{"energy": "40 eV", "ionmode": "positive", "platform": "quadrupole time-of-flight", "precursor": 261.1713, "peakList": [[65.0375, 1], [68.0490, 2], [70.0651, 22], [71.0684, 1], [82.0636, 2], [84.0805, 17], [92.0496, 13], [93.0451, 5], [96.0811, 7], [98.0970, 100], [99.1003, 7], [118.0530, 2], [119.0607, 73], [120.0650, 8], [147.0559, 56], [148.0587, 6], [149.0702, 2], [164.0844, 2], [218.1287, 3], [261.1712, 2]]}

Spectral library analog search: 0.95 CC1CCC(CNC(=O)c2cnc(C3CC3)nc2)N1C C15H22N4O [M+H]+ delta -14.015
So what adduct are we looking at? [M+H]+
Molecular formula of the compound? C14H20N4O
Rings/DBs: 7
Assigned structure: CN1CCCC1CNC(=O)c1cnc(C2CC2)nc1
